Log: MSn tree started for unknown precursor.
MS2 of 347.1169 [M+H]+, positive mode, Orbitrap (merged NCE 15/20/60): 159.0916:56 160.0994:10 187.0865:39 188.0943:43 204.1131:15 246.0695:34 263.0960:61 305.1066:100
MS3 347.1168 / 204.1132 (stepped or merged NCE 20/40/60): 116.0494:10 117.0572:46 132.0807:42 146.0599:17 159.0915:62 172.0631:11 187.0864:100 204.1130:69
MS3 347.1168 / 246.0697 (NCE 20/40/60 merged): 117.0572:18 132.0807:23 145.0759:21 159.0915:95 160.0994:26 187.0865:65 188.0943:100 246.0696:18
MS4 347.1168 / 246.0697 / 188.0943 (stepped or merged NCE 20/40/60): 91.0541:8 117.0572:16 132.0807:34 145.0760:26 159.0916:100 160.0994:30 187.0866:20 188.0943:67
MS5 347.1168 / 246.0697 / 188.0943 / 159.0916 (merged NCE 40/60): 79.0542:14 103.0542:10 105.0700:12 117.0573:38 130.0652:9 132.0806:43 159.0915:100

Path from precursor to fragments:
C16H19N4O3S+, minus C4H7NO2 gives C12H12N3OS+, minus CNS gives C11H12N2O+, minus CHO gives C10H11N2+
FORMULA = C16H18N4O3S
SMILES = c1(C)cc(C)cc2c1N(C)C(=O)C21SC(NC(C)=O)=NN1C(C)=O
